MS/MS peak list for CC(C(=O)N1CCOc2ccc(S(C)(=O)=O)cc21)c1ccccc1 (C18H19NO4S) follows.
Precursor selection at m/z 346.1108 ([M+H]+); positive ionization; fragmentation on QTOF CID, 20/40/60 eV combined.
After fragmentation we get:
# m/z (Th)  int  assignment
105.071  999  C8H9+
346.112  773  C18H20NO4S+
135.069  401  C8H9NO+
214.054  145  C9H12NO3S+
103.055  83  C8H7+
120.045  80
77.040  76  C6H5+
79.056  68  C6H7+
267.126  46  C17H17NO2+
